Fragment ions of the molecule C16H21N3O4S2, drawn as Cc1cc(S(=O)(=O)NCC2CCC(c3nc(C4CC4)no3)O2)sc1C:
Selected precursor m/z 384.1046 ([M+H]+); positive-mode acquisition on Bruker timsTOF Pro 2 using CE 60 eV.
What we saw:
67.055 | 0.059
77.039 | 0.050
78.046 | 0.048
80.050 | 0.095
82.065 | 0.145
93.034 | 0.034
97.011 | 0.043
99.027 | 1.000
110.060 | 0.030
111.027 | 0.364
127.022 | 0.993
174.989 | 0.216
Collision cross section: 186.5
